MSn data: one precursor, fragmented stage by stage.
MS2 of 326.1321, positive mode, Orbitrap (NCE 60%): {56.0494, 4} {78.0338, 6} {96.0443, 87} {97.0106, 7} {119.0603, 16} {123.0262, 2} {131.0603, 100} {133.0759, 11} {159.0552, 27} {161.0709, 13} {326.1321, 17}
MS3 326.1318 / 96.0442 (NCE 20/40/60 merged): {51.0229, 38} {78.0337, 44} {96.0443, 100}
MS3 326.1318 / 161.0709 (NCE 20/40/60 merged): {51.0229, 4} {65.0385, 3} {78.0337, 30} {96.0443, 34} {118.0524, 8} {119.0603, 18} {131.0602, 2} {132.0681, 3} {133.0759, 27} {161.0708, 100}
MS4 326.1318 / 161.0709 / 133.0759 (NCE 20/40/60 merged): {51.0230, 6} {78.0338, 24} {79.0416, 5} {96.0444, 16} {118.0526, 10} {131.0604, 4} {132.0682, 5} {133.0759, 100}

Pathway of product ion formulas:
C18H20N3OS+, minus C13H14N2S gives C5H6NO+
C18H20N3OS+, minus C9H11NS gives C9H9N2O+, minus CO gives C8H9N2+
- Name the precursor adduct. [M+H]+
- Neutral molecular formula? C18H19N3OS
- Resolved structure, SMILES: Cc1nc2ccccn2c1C(=O)N1CCC(c2cccs2)CC1
